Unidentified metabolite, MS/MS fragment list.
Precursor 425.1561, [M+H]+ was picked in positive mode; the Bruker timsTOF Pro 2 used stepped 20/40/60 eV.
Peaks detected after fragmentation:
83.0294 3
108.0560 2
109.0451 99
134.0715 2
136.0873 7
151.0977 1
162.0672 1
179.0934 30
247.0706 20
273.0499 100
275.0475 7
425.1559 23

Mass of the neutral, [M+H]+ basis: 425.1561 - 1.0073 = 424.1488 Da
209 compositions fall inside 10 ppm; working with C21H21FN6OS (+1.6 ppm; RDBE 14).
Interpretation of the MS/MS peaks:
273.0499 C14H10FN2OS+, loss of C7H12N4
247.0706 C13H12FN2S+, loss of C8H10N4O
179.0934 C8H11N4O+, loss of C13H11FN2S
136.0873 C7H10N3+, loss of C14H12FN3OS
109.0451 C7H6F+, loss of C14H16N6OS; fluorobenzyl
Solution: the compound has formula C21H21FN6OS and SMILES Cc1nn(Cc2ccc(F)cc2)c2sc(C(=O)N3CCCCC3c3nc[nH]n3)cc12.
